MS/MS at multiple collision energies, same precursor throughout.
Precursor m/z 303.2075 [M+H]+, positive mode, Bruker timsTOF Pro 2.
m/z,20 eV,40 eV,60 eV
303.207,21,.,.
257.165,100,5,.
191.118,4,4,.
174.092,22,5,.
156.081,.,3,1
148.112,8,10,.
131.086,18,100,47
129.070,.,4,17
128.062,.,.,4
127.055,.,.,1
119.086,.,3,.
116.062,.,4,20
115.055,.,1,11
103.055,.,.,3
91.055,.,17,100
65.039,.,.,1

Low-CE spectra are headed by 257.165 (C16H21N2O+); high-CE spectra are headed by 91.055 (C7H7+).
- Molecular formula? C18H26N2O2
- Structure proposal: CCOC1CCCC1NC(=O)N1Cc2ccccc2CC1C
